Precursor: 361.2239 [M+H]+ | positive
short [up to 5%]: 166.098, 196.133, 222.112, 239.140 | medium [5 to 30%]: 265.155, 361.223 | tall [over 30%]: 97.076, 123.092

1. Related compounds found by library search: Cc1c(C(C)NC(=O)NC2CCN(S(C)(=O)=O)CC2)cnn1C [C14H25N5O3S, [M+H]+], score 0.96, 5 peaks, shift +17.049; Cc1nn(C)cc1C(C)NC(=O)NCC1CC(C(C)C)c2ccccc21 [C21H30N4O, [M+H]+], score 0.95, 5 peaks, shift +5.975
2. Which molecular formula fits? C19H28N4O3
3. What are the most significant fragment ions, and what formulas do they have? 265.155 C14H21N2O3+, 123.092 C7H11N2+, 97.076 C5H9N2+
4. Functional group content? methoxy; urea; benzene ring; pyrazole
5. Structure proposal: N(CCCc1ccc(OC)c(OC)c1)C(=O)NC(C)c1cnn(C)c1C
6. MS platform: Bruker timsTOF Pro 2
7. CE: 20 eV
8. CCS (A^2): 176.5
